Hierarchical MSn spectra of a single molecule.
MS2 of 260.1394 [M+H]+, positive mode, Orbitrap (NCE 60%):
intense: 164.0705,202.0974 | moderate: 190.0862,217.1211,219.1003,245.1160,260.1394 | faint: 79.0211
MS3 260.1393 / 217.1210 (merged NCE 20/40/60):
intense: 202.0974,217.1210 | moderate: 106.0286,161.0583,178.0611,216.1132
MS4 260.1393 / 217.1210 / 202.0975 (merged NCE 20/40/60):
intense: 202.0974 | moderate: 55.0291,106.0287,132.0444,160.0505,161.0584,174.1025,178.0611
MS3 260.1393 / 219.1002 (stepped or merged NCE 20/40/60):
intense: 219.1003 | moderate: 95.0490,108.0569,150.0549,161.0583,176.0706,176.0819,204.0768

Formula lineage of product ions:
C14H18N3O2+, minus C2H3O gives C12H15N3O+, minus CH3 gives C11H12N3O+
C14H18N3O2+, minus C3H5 gives C11H13N3O2+
1. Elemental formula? C14H17N3O2
2. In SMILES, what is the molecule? COc1cc(OC)cc(-c2nnc3n2CCCC3)c1
